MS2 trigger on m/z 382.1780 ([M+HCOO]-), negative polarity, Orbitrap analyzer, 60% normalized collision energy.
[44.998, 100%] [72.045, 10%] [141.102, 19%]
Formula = C17H24FN3O3
Groups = amide; urea; benzene ring; piperidine; aryl fluoride
Smiles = CCOc1ccc(CNC(=O)N2CCCC(C(=O)NC)C2)cc1F
